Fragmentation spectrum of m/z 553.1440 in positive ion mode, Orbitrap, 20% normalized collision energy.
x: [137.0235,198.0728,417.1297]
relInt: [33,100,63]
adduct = [M+H]+
candidate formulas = C29H24ClF3N4S (+0.9 ppm), C28H23ClF2N4O4 (-1.6 ppm), C24H34Cl2O8S (+2.9 ppm), C22H36Cl2F2O5S2 (+3.3 ppm), C17H33N2O14PS (-4.1 ppm); 365 CHNOPSFCl formulas within 5 ppm
formula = C28H23ClF2N4O4
fragments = 198.0728 C10H10F2NO+; 137.0235 C7H5O3+
smiles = Cc1cnc(Cl)nc1-c1ccc(N(Cc2ccc(CNC(=O)C(F)F)cc2)C(=O)c2ccc(O)cc2O)cc1
